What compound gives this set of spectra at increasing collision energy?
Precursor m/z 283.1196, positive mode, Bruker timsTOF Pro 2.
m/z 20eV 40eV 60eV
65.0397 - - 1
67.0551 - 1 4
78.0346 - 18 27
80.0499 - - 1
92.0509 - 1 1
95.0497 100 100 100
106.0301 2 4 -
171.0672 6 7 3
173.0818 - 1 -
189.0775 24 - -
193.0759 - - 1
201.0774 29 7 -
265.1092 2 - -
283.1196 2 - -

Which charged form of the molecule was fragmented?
[M+H]+
Peak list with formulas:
201.0774 C10H9N4O+; 189.0775 C9H9N4O+; 95.0497 C6H7O+; 78.0346 C5H4N+
State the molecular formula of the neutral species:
C15H14N4O2
What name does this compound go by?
N-{1-[(5-methylfuran-2-yl)methyl]-1H-pyrazol-5-yl}pyridine-2-carboxamide
Structure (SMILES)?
Cc1ccc(Cn2nccc2NC(=O)c2ccccn2)o1
